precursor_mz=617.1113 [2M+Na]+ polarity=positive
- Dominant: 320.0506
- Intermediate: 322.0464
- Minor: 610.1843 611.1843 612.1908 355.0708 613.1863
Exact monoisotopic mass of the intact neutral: 297.0606. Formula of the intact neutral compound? C12H15N3O2S2. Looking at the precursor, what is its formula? C24H30N6NaO4S4+. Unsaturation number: 7. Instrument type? Bruker timsTOF Pro 2. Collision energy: 20 eV. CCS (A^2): 231.2.
